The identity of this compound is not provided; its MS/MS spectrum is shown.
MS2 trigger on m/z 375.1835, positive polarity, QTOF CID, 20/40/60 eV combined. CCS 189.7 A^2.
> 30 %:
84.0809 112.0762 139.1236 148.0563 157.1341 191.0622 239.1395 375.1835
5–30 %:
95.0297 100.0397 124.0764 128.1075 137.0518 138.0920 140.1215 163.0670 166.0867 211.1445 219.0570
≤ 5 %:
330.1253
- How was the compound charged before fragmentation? [M+H]+
- Assign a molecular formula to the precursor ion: C19H24FN4O3+
- Any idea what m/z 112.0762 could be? C6H10NO+
- Determine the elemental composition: C19H23FN4O3
- Inferred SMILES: CCNC(=O)C1CCCN(C(=O)CCc2nc(-c3ccc(F)cc3)no2)C1
